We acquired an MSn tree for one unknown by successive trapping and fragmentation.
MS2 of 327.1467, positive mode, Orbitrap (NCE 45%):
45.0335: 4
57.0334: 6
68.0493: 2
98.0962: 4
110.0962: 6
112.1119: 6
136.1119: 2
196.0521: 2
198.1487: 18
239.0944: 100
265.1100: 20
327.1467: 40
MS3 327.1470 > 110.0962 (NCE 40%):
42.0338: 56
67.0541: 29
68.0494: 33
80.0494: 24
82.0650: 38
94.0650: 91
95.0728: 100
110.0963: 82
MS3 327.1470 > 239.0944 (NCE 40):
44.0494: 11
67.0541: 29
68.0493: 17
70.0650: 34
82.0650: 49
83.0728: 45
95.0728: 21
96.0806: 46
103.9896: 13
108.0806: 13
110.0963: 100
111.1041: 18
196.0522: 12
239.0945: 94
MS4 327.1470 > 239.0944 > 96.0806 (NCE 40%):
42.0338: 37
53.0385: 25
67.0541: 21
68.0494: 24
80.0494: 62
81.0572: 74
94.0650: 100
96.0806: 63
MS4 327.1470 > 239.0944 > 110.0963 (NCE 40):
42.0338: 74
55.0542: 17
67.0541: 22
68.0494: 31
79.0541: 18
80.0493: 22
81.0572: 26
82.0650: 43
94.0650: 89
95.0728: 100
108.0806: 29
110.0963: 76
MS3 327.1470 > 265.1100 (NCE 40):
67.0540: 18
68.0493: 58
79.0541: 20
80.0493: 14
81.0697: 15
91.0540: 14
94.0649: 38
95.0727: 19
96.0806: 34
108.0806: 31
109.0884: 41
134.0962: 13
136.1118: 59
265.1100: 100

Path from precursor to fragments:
C16H24ClN2O3+ -(C9H12ClNO3)-> C7H12N+
C16H24ClN2O3+ -(C4H8O2)-> C12H16ClN2O+ -(C6H6ClNO)-> C6H10N+
C16H24ClN2O3+ -(C4H8O2)-> C12H16ClN2O+ -(C5H4ClNO)-> C7H12N+
C16H24ClN2O3+ -(C2H6O2)-> C14H18ClN2O+
1. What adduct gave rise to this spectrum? [M+H]+
2. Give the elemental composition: C16H23ClN2O3
3. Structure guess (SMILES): C1OCCOC1CN1CCC(COc2ccncc2Cl)CC1
4. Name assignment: 3-chloro-4-({1-[(1,4-dioxan-2-yl)methyl]piperidin-4-yl}methoxy)pyridine
